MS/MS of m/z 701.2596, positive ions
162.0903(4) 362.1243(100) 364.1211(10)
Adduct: [2M+Na]+
Neutral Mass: 339.1350
Formula: C16H22ClN3O3
Groups: carboxylic acid; amide; piperidine; pyrimidine; aryl chloride
Smiles: c1(Cl)cnc(C(C)C)nc1C(=O)N1CCCCC1CCC(=O)O
Name: 3-{1-[5-chloro-2-(propan-2-yl)pyrimidine-4-carbonyl]piperidin-2-yl}propanoic acid
Instrument: Bruker timsTOF Pro 2
Collision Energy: 60 eV
Ccs: 252.1
